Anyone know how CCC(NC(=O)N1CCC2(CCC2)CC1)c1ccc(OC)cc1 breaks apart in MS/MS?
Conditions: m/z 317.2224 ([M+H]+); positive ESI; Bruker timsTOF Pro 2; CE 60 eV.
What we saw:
• [149.097, 4] <C10H13O+>
• [134.074, 5] <C9H10O+>
• [121.065, 100] <C8H9O+>
• [119.050, 3] <C8H7O+>
• [93.071, 2] <C7H9+>
• [91.055, 25] <C7H7+>
• [78.047, 3] <C6H6+>
• [77.040, 6] <C6H5+>
CCS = 181.9
